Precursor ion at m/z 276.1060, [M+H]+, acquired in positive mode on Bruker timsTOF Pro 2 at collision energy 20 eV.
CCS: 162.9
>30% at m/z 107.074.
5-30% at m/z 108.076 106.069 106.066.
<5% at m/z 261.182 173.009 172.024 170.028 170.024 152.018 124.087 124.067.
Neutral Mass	275.0980
Precursor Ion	C15H18NO2S+
Fragments	170.028 C7H8NO2S+; 107.074 C7H9N+; 106.066 C7H8N+
Formula	C15H17NO2S
Rdbe	8
Groups	aniline nitrogen, sulfonamide, benzene ring
Smiles	c1cccc(N(C)S(=O)(=O)c2ccc(CC)cc2)c1
